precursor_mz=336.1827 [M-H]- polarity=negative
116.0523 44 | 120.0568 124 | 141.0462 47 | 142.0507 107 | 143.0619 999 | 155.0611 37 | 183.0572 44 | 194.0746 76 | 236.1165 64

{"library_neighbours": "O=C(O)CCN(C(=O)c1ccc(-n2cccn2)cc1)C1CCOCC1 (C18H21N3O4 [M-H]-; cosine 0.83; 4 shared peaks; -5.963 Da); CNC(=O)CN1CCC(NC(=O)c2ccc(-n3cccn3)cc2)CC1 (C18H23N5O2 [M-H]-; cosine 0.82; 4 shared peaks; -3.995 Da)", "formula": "C19H23N5O", "fragments": "194.0746 C12H8N3-; 183.0572 C11H7N2O-; 143.0619 C9H7N2-; 141.0462 C9H5N2-; 120.0568 C6H6N3-", "smiles": "CCNC(=O)c1cc(NCc2cn(C)nc2CC)nc2ccccc12", "instrument": "Bruker timsTOF Pro 2", "collision_energy": "60 eV", "ccs": "187.2"}
